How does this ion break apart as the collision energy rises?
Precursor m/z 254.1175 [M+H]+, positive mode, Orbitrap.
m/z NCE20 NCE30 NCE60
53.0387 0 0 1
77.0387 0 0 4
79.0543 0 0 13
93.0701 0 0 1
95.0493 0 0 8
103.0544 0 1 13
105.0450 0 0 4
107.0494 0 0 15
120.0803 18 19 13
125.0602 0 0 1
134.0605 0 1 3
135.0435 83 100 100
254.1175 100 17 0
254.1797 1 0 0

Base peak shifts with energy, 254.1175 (C16H16NO2+) first, then 135.0435 (C8H7O2+) at the top of the ramp.
FORMULA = C16H15NO2
SMILES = Cc1ccc(C2=NC(c3ccccc3)CO2)c(O)c1
NAME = 2-[(4S)-4,5-Dihydro-4-phenyl-2-oxazolyl]-5-methylphenol
